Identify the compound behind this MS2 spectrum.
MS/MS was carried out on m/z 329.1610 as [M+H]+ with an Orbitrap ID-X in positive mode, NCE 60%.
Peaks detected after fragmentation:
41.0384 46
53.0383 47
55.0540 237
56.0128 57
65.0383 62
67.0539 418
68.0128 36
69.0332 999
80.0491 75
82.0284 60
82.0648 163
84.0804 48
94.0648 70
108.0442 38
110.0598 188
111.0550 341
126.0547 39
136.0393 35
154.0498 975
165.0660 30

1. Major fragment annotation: 111.0550 C5H7N2O+; 69.0332 C4H5O+; 67.0539 C5H7+
2. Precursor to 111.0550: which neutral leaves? C12H14N2O2
3. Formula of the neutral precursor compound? C17H20N4O3
4. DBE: 10
5. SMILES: Cc1ccc(OC2CCN(C(=O)c3cc(C4CC4)on3)CC2)nn1
